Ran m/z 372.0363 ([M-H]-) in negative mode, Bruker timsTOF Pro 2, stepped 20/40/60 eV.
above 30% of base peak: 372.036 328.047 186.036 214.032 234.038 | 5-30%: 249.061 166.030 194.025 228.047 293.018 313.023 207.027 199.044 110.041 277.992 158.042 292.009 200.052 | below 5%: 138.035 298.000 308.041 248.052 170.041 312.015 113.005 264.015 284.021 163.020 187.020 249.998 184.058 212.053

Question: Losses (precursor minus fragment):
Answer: CO2 (carbon dioxide) to 328.047, C3H6O2 (C3H6O2 (methyl acetate or propionic acid)) to 298.000
Question: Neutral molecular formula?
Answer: C15H13F2NO6S
Question: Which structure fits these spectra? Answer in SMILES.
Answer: COc1cc(F)c(S(=O)(=O)Nc2ccc(F)cc2C(=O)O)cc1OC
Question: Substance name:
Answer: 5-fluoro-2-(2-fluoro-4,5-dimethoxybenzenesulfonamido)benzoic acid
